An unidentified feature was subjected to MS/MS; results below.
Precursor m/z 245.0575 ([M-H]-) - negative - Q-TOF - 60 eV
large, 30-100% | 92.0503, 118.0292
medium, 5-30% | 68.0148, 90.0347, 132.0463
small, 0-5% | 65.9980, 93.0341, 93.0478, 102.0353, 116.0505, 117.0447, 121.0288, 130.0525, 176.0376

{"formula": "C12H10N2O4", "groups": "carboxylic acid; amide; benzene ring", "smiles": "O=C(Cc1ccon1)Nc1ccc(C(=O)O)cc1", "name": "4-[2-(1,2-oxazol-3-yl)acetamido]benzoic acid"}
